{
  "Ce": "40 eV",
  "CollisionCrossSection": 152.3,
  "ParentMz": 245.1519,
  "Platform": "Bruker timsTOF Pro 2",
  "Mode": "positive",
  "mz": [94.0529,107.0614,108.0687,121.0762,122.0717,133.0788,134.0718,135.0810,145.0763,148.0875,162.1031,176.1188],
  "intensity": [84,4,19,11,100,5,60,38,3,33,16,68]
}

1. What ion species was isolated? [M+H]+
2. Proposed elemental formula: C12H16N6
3. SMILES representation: Cc1cc(N2CCC(n3ccnn3)CC2)ncn1
4. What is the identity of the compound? 4-methyl-6-[4-(1H-1,2,3-triazol-1-yl)piperidin-1-yl]pyrimidine
